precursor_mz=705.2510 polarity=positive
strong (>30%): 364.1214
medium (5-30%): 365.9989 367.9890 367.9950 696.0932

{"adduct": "[2M+Na]+", "formula": "C16H23NO5S", "precursor_ion": "C32H46N2NaO10S2+", "smiles": "COc1cc(C)ccc1OCCC(=O)NC1(C)CCS(=O)(=O)C1", "name": "3-(2-methoxy-4-methylphenoxy)-N-(3-methyl-1,1-dioxo-1lambda6-thiolan-3-yl)propanamide", "instrument": "Bruker timsTOF Pro 2", "collision_energy": "20/40/60 eV combined", "ccs": "239.8"}
